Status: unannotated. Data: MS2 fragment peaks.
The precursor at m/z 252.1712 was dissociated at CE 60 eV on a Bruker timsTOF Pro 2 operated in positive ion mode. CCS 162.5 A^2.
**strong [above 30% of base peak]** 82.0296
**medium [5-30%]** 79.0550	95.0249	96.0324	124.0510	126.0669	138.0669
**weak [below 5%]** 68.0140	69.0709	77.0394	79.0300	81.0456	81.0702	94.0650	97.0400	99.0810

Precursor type [M+H]+; M(neutral) = 252.1712 - 1.0073 = 251.1639 Da.
Tolerance 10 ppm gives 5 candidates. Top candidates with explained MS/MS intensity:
C13H21N3O2 +2.2 ppm, 100%
C10H22FN3O3 -2.4 ppm, 83%
C11H26NO3P -4.4 ppm, 35%
C8H22ClN7 +5.6 ppm, 30%
Scoring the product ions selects C13H21N3O2 (mass error +2.2 ppm, RDBE 5).
Product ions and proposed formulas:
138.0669 C6H8N3O+, loss of C7H14O
124.0510 C5H6N3O+, loss of C8H16O
96.0324 C4H4N2O+, loss of C9H18NO
95.0249 C4H3N2O+, loss of C9H19NO
79.0550 C6H7+, loss of C7H15N3O2
Bond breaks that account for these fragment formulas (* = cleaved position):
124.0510 *Oc1cc(N(*)C)ncn1
96.0324 *Oc1cc(*)ncn1
95.0249 *Oc1cc(*)ncn1
Confirmed: CCOc1cc(N(C)CC2CCOCC2)ncn1 (C13H21N3O2).
